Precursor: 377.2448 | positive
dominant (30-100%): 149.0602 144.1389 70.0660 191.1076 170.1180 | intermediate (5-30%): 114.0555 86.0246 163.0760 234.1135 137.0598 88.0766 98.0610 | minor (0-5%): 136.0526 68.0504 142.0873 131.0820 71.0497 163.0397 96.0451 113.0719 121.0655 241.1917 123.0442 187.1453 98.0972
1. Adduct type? [M+H]+
2. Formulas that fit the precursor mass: C21H32N2O4 (+3.5 ppm), C18H36N2O4S (-5.5 ppm), C17H34FN4O2P (-7.5 ppm); 35 CHNOPSFCl formulas within 10 ppm
3. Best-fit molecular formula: C21H32N2O4
4. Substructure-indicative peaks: 70.0660 = pyrrolinium (proline/pyrrolidine immonium)
5. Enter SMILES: CC(C)COC1CCN(C(=O)NCC(C)(C)c2ccc3c(c2)OCCO3)C1
6. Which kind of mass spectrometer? Bruker timsTOF Pro 2
7. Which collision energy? 40 eV
8. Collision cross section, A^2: 194.0
